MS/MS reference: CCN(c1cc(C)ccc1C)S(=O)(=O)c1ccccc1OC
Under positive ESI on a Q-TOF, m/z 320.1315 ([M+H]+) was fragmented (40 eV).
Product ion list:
78.0343  100,
134.0979  35 C9H12N+,
149.1242  32,
196.1124  26,
228.1571  3
